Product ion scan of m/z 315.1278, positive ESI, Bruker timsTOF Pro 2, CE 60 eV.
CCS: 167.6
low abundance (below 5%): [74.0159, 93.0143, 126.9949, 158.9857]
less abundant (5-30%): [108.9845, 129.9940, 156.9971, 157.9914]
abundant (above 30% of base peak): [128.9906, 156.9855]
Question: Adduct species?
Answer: [M+H]+
Question: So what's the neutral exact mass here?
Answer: 314.1197
Question: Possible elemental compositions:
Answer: C12H23FO6S (+1.9 ppm), C15H20ClFN2O2 (+2.5 ppm), C11H24FN2O3PS (-7.7 ppm), C16H15FN4O2 (+8.3 ppm); 44 CHNOPSFCl formulas within 10 ppm
Question: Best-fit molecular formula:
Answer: C15H20ClFN2O2
Question: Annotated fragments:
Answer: 156.9855 C7H3ClFO+, 128.9906 C6H3ClF+, 108.9845 C6H2Cl+
Question: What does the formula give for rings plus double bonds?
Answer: 6
Question: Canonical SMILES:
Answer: NCCCOC1CCN(C(=O)c2cccc(F)c2Cl)CC1
